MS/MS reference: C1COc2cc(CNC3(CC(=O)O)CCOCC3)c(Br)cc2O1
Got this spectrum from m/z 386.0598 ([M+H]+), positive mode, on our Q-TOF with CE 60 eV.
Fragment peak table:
> 30 % | 154.9490 [C6H4Br+],200.9546 [C7H6BrO2+],226.9701 [C9H8BrO2+]
5–30 % | 75.0237 [C6H3+],76.0313 [C6H4+],91.0547 [C7H7+],92.0625 [C7H8+],102.0470 [C8H6+],120.0574 [C8H8O+],170.9804 [C7H8Br+],182.9440 [C7H4BrO+],198.9755 [C8H8BrO+],208.9605 [C9H6BrO+]
≤ 5 % | 142.9498 [C5H4Br+],180.9663 [C8H6Br+]
Collision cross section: 177.5
